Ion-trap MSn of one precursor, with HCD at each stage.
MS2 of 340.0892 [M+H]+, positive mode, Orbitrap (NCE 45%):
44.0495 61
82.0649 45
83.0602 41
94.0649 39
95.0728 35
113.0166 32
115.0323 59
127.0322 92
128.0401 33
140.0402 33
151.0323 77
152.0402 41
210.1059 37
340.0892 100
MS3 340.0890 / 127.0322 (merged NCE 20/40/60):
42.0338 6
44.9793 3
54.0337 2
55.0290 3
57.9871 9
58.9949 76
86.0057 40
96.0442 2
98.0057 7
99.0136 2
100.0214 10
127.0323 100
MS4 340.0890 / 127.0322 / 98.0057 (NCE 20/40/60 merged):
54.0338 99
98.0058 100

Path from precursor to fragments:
C13H18N5O2S2+, minus C8H11N3O2S gives C5H7N2S+, minus CH3N gives C4H4NS+
{"formula": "C13H17N5O2S2", "smiles": "Cn1ccnc1S(=O)(=O)N1CC2CN(c3nccs3)CC2C1"}
